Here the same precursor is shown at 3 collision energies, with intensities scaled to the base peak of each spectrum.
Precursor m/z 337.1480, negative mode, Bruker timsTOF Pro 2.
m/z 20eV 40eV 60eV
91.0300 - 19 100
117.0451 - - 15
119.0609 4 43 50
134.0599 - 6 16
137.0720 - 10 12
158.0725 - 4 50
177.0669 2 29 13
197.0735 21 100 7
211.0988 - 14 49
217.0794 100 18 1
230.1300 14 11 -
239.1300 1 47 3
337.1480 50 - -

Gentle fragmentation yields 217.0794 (C9H11F2N2O2-) as the main ion, while stronger fragmentation makes 91.0300 (C5H3N2-) the main ion.
ADDUCT: [M-H]-
FRAGMENTS: 239.1300 C14H15N4-; 230.1300 C13H16N3O-; 217.0794 C9H11F2N2O2-; 211.0988 C12H11N4-; 197.0735 C9H10FN2O2-; 177.0669 C9H9N2O2-; 158.0725 C9H8N3-; 137.0720 C7H9N2O-
FORMULA: C16H20F2N4O2
SMILES: O=C(NCC(F)F)C1CCCCN1C(=O)c1ccnc(C2CC2)n1
